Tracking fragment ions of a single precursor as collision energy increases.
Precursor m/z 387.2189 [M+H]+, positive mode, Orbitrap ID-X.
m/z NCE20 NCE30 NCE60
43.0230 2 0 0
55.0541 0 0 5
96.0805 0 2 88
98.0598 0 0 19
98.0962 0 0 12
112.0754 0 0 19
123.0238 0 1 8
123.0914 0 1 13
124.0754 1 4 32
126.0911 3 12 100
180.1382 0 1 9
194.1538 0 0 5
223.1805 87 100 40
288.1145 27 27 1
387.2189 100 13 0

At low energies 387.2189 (C21H28FN4O2+) dominates the spectrum; 126.0911 (C7H12NO+) does so at high energies.
{"fragments": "288.1145 C15H15FN3O2+; 223.1805 C13H23N2O+; 126.0911 C7H12NO+; 124.0754 C7H10NO+; 123.0914 C7H11N2+; 112.0754 C6H10NO+; 98.0962 C6H12N+; 98.0598 C5H8NO+", "formula": "C21H27FN4O2", "smiles": "O=C(NC1CCCCC1)C1CCN(Cc2noc(-c3ccc(F)cc3)n2)CC1"}
